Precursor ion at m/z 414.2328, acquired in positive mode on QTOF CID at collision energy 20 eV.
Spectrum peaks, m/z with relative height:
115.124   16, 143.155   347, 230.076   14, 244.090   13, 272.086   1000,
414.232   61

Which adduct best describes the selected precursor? [M+H]+
Neutral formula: C22H31N5OS
Which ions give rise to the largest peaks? 272.086 C14H14N3OS+, 143.155 C8H19N2+
functional_groups: amide, tertiary amine, thioether, benzene ring, pyrrolidine
Proposed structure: C1CCCN1c1nc2ccccc2nc1SCC(=O)N1CCC(N(CC)CC)C1
